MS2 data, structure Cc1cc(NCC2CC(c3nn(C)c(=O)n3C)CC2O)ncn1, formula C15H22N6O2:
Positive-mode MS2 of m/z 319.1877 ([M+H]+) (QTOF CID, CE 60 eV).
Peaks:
> 140.0817   143 C6H10N3O+
> 126.0667   257 C5H8N3O+
> 122.0719   999 C6H8N3+
> 114.0664   200 C4H8N3O+
> 110.0714   465 C5H8N3+
> 95.0607   294 C5H7N2+
> 94.0650   181 C6H8N+
> 94.0527   220 C5H6N2+
> 93.0449   156 C5H5N2+
> 83.0605   176
> 79.0541   303 C6H7+
> 77.0385   422 C6H5+
